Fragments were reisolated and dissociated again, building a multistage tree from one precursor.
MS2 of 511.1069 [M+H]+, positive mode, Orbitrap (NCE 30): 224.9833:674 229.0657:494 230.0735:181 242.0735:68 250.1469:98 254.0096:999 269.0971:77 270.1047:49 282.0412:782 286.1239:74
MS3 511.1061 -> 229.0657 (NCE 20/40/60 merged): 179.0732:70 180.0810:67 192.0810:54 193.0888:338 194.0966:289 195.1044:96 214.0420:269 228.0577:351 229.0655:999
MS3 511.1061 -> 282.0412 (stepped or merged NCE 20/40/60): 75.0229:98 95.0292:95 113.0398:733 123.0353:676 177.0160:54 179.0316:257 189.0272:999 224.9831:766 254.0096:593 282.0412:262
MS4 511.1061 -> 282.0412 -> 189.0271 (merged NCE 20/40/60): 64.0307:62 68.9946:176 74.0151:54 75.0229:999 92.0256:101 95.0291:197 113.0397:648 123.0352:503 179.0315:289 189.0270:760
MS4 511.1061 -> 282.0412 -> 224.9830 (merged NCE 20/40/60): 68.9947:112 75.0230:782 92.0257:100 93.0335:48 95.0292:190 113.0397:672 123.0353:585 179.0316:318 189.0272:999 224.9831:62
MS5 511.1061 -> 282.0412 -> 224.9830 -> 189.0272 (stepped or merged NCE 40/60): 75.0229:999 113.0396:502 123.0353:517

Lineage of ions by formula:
C24H23ClF3N2O3S+ -(C14H12ClN)-> C10H11F3NO3S+ -(C3H7N)-> C7H4F3O3S+
1. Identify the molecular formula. C24H22ClF3N2O3S
2. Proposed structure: O=S(=O)(NCCCN1c2ccccc2CCc2ccc(Cl)cc21)c1ccc(OC(F)(F)F)cc1
3. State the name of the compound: RTC-5
